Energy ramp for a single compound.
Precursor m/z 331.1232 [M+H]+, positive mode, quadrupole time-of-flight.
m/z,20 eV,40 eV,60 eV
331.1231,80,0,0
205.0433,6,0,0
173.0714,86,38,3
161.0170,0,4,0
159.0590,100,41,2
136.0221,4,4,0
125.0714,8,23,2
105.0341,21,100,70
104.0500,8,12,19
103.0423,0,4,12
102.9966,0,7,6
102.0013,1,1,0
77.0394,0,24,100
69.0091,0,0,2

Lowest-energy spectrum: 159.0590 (C6H11N2OS+) on top. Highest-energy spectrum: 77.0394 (C6H5+) on top.
Q: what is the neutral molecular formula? C16H18N4O2S. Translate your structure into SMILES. CC(Sc1nnc(C(C)(C)C)o1)c1noc(-c2ccccc2)n1.
